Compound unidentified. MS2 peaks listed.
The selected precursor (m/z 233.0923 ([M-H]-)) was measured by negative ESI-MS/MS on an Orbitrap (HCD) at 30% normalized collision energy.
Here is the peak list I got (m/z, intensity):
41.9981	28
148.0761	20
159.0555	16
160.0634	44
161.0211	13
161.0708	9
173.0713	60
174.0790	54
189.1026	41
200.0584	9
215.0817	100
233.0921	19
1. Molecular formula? C12H14N2O3
2. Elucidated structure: Cc1nc2onc(C)c2c(C)c1CCC(=O)O
